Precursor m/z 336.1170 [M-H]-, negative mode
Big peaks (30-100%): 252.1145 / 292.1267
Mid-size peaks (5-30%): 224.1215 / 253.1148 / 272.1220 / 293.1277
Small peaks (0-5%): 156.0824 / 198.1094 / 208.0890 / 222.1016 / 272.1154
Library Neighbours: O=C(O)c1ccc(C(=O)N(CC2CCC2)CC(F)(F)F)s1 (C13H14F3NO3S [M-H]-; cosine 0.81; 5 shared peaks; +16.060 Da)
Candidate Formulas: C11H15N9O4 (-1.3 ppm), C16H17F2N3O3 (+1.4 ppm), C12H16FN9S (+2.8 ppm), C13H24ClF4NS (-3.4 ppm); 60 CHNOPSFCl formulas within 10 ppm
Formula: C16H17F2N3O3
Smiles: Cn1ncc(C(=O)Nc2ccc(C(C)(C)C(=O)O)cc2)c1C(F)F
Instrument: Bruker timsTOF Pro 2
Collision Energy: 20/40/60 eV combined
Ccs: 189.9
